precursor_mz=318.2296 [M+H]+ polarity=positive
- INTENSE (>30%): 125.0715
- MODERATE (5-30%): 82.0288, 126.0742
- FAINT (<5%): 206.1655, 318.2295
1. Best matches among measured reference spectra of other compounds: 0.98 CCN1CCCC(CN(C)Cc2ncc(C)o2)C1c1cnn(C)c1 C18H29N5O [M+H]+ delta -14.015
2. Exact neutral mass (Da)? 317.2216
3. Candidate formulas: C17H27N5O (+2.4 ppm), C16H31NO5 (+6.6 ppm), C14H31N5OS (-8.2 ppm); 8 CHNOPSFCl formulas within 10 ppm
4. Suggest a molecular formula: C17H27N5O
5. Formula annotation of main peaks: 206.1655 C12H20N3+, 125.0715 C6H9N2O+, 82.0288 C4H4NO+
6. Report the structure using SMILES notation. CCN1CCCC(CN(C)Cc2ccon2)C1c1cnn(C)c1
7. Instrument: Bruker timsTOF Pro 2
8. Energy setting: 20/40/60 eV combined
9. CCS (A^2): 172.8
